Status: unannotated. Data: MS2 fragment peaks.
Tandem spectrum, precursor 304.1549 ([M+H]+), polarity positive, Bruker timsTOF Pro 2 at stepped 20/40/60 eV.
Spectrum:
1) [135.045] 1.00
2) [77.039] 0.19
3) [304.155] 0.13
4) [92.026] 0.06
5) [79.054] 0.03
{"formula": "C17H21NO4", "smiles": "COc1ccccc1C(=O)N1CCC(C(=O)O)C2CCCC21"}
